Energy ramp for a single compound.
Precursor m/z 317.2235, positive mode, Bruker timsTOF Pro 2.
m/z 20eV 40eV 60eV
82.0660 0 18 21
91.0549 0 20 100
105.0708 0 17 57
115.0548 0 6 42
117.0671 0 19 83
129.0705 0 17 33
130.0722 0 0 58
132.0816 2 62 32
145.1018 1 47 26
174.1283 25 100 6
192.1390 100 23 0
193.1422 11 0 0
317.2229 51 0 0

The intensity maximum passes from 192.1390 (C12H18NO+) at low energy to 91.0549 (C7H7+) at high energy.
1. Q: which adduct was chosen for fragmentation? [M+H]+
2. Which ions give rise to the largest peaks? 192.1390 C12H18NO+, 174.1283 C12H16N+, 145.1018 C11H13+, 132.0816 C9H10N+, 129.0705 C10H9+, 115.0548 C9H7+, 105.0708 C8H9+, 91.0549 C7H7+
3. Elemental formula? C19H28N2O2
4. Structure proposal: O=C(NC1CCCCC1)N1CCC(CO)(c2ccccc2)CC1
